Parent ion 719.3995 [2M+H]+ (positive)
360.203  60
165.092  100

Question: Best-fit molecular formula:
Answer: C18H25N5O3
Question: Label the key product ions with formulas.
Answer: 360.203 C18H26N5O3+, 165.092 C10H13O2+
Question: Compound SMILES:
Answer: COc1cc(C)c(CN(C)C(=O)C2Cn3c(C)nnc3CN2)cc1OC
Question: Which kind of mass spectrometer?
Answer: Bruker timsTOF Pro 2
Question: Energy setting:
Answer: 60 eV
Question: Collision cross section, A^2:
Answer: 253.0
